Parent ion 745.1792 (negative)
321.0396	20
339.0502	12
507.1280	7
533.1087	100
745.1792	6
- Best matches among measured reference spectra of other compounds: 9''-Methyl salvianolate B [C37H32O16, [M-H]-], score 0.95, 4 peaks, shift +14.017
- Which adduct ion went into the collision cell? [M-H]-
- Chemical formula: C38H34O16
- Interpreted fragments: 533.1087 C28H21O11-; 339.0502 C18H11O7-; 321.0396 C18H9O6-
- Natural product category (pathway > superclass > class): Shikimates and Phenylpropanoids / Lignans
- 2D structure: COC(=O)C(Cc1ccc(O)c(O)c1)OC(=O)C=Cc1ccc(O)c2c1C(C(=O)OC(Cc1ccc(O)c(O)c1)C(=O)OC)C(c1ccc(O)c(O)c1)O2
- Name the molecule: Dimethyl lithospermate B
- Instrument: Orbitrap ID-X
- Collision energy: NCE 20%
